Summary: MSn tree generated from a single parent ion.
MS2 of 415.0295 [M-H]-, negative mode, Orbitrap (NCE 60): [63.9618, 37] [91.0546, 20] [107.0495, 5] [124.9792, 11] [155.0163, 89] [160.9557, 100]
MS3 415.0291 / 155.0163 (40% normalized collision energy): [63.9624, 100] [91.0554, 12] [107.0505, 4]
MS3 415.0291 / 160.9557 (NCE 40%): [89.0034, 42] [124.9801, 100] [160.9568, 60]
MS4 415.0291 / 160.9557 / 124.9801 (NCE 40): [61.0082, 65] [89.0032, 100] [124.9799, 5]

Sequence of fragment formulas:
C17H17Cl2N2O4S-, minus C10H10Cl2N2O2 gives C7H7O2S-
C17H17Cl2N2O4S-, minus C11H14N2O3S gives C6H3Cl2O-, minus ClH gives C6H2ClO-
FORMULA: C17H18Cl2N2O4S
SMILES: Cc1ccc(S(=O)(=O)NNC(=O)CCCOc2ccc(Cl)cc2Cl)cc1
